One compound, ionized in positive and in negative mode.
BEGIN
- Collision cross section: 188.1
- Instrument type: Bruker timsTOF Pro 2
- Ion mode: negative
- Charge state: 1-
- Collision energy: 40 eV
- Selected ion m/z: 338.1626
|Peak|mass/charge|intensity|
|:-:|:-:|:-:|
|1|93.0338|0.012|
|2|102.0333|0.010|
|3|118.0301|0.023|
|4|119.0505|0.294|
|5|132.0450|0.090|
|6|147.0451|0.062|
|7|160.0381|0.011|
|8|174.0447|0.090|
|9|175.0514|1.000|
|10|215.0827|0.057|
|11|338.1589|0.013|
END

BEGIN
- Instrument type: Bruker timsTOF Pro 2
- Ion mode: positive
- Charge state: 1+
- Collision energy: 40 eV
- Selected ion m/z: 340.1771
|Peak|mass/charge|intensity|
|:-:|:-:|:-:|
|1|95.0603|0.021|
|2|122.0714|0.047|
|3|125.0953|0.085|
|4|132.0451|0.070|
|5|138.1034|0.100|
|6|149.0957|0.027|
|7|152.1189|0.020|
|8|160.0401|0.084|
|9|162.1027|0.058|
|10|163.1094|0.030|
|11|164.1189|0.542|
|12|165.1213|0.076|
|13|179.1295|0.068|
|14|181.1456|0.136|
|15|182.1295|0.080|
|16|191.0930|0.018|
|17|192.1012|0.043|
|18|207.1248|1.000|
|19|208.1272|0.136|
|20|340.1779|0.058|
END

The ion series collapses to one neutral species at 339.1699 from 338.1626 as [M-H]-, 339.1698 from 340.1771 as [M+H]+.
{"formula": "C18H21N5O2", "fragments": "from the [M+H]+ precursor, 207.1248 C10H15N4O+; 181.1456 C9H17N4+; 164.1189 C9H14N3+; 160.0401 C9H6NO2+; 138.1034 C7H12N3+", "smiles": "n1nc2n(c1C(C)C)CC(NC(=O)Cc1noc3ccccc13)CC2"}
